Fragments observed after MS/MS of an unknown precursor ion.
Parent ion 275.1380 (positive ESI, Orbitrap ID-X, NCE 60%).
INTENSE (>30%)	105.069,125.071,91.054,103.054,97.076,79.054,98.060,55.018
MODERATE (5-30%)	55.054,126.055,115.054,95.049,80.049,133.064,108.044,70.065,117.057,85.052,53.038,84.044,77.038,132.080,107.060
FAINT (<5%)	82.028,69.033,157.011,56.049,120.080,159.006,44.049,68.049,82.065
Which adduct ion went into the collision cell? [M+H]+
Molecule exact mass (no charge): 274.1317
Deduce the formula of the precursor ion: C15H19N2O3+
Annotate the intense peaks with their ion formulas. 125.071 C6H9N2O+; 105.069 C8H9+; 91.054 C7H7+
Write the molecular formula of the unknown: C15H18N2O3
How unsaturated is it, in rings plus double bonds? 8
Functional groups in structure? amide; lactam; benzene ring
Which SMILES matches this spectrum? O=C(CC1CCNC1=O)NC1(c2ccccc2)COC1
